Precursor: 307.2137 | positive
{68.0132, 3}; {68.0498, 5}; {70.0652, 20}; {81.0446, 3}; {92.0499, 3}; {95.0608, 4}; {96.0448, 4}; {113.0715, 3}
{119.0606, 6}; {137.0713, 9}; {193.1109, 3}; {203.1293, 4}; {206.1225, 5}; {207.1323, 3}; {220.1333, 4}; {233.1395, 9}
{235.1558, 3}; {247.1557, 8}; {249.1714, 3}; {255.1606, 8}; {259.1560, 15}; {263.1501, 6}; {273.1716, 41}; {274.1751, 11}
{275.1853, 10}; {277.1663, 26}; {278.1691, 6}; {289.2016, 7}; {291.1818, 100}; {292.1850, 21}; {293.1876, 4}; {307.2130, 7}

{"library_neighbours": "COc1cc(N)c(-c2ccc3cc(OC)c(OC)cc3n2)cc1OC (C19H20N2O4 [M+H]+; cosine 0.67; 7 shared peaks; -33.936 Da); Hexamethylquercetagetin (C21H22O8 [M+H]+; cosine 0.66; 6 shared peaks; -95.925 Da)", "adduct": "[M+H]+", "formula": "C16H26N4O2", "fragments": "291.1818 C15H23N4O2+; 277.1663 C14H21N4O2+; 273.1716 C15H21N4O+; 259.1560 C14H19N4O+; 70.0652 C4H8N+", "smiles": "CC(C)(C)c1nc(N2CCC(O)C2)cc(N2CCC(O)C2)n1", "name": "(3R)-1-{2-tert-butyl-6-[(3R)-3-hydroxypyrrolidin-1-yl]pyrimidin-4-yl}pyrrolidin-3-ol", "instrument": "Bruker timsTOF Pro 2", "collision_energy": "60 eV", "ccs": "180.3"}
